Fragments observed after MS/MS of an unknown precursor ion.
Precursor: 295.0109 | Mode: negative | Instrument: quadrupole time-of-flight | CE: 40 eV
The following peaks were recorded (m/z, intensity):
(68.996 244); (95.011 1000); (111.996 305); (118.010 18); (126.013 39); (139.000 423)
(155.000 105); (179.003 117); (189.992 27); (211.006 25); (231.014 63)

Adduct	[M-H]-
Neutral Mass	296.0176
Formula	C10H8ClF3N2O3
Smiles	O=C(O)CC(NC(=O)c1ccncc1Cl)C(F)(F)F
